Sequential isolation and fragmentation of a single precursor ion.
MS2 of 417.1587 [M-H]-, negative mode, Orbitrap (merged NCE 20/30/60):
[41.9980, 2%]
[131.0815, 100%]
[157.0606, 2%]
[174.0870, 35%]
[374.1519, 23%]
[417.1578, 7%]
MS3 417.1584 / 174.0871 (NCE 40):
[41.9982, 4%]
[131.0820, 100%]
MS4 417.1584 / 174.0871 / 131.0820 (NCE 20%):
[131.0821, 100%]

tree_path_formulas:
C20H25N4O4S-, minus C14H13NOS gives C6H12N3O3-, minus CHNO gives C5H11N2O2-
FORMULA	C20H26N4O4S
SMILES	CC(C)c1ccc(-c2nc(CC(=O)NC(CCCNC(N)=O)C(=O)O)cs2)cc1
